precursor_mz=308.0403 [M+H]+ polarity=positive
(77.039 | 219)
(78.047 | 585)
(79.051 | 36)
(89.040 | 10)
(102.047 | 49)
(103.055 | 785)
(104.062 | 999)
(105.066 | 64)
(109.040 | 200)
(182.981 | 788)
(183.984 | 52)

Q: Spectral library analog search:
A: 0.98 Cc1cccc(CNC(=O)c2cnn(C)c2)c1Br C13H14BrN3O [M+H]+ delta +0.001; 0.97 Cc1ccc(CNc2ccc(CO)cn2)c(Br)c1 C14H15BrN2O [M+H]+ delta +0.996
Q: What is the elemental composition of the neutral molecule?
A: C13H14BrN3O
Q: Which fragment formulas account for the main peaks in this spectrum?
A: 182.981 C8H8Br+, 104.062 C8H8+, 103.055 C8H7+
Q: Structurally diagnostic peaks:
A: 77.039 = phenyl
Q: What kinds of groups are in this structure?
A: amide; benzene ring; pyrazole; aryl bromide
Q: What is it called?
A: N-[(5-bromo-2-methylphenyl)methyl]-1-methyl-1H-pyrazole-4-carboxamide
Q: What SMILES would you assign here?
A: Cc1ccc(Br)cc1CNC(=O)c1cnn(C)c1
Q: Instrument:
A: Bruker timsTOF Pro 2
Q: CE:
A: 60 eV
Q: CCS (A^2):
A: 164.6
